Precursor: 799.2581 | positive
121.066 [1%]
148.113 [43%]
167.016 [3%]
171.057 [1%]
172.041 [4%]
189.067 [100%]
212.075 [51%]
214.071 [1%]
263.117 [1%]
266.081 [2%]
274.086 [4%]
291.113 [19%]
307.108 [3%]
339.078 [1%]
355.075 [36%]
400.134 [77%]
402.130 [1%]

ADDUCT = [2M+H]+
FORMULA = C20H21N3O4S
FRAGMENTS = 291.113 C18H15N2O2+; 274.086 C18H12NO2+; 212.075 C10H14NO2S+; 189.067 C10H9N2O2+; 172.041 C10H6NO2+
RDBE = 12
GROUPS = amide; sulfonamide; benzene ring; pyridine
SMILES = CC(NC(=O)c1cc(O)nc2ccccc12)c1ccc(S(=O)(=O)N(C)C)cc1
INSTRUMENT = Bruker timsTOF Pro 2
COLLISION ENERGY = 60 eV
CCS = 281.5
